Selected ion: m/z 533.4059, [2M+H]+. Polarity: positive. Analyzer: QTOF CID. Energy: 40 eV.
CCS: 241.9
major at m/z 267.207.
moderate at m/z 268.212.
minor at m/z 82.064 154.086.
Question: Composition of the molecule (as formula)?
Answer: C15H26N2O2
Question: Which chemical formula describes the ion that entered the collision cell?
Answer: C30H53N4O4+
Question: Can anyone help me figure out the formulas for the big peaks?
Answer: 267.207 C15H27N2O2+
Question: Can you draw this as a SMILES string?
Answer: CC1(C)CCN(C(=O)C23CNCC2CCOC3)CC1
